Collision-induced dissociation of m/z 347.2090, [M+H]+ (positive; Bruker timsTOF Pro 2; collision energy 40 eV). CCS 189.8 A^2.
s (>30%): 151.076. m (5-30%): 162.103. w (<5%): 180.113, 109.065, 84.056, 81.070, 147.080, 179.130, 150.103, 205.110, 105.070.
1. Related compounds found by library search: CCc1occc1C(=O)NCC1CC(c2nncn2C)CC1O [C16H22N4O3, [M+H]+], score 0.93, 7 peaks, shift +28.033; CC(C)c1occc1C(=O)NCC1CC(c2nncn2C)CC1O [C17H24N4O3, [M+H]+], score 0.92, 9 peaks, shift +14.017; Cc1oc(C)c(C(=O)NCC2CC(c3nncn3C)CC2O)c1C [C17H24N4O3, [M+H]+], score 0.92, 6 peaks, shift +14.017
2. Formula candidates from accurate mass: C17H31ClN2O3 (-1.7 ppm), C10H28ClFN8O2 (+2.7 ppm), C18H26N4O3 (+3.6 ppm), C16H23FN8 (-3.6 ppm), C13H24F2N8O (-6.9 ppm); 27 CHNOPSFCl formulas within 10 ppm
3. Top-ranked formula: C18H26N4O3
4. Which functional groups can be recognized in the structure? amide; alcohol; furan
5. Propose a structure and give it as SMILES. Cc1oc(C(C)C)cc1C(=O)NCC1CC(c2nncn2C)CC1O
